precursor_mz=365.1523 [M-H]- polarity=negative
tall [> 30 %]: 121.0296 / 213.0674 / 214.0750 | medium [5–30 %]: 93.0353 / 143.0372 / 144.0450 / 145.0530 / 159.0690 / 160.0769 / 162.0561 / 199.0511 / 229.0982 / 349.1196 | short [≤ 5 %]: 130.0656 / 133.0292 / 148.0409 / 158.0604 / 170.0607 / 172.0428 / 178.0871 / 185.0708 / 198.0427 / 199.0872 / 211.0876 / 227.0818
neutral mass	366.1580
formula	C21H22N2O4
groups	amide, lactam, methoxy, benzene ring
smiles	COc1ccc2c(c1)OCCN(C(=O)c1ccc3c(c1)NC(=O)C3(C)C)C2
instrument	Bruker timsTOF Pro 2
collision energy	60 eV
ccs	194.1
